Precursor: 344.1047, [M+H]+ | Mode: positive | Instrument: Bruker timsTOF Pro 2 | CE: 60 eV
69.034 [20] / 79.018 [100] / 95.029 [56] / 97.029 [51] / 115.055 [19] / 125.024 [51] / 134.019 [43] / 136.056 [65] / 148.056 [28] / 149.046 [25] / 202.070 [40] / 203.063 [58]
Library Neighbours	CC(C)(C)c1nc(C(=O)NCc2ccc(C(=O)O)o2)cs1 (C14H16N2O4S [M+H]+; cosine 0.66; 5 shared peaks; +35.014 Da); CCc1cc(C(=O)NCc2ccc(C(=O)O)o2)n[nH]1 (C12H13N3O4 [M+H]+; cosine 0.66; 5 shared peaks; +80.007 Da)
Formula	C17H14FN3O4
Precursor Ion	C17H15FN3O4+
Fragments	203.063 C11H8FN2O+, 95.029 C6H4F+, 79.018 C5H3O+
Rdbe	12
Smiles	Cc1c(C(=O)NCc2ccc(C(=O)O)o2)cnn1-c1ccc(F)cc1
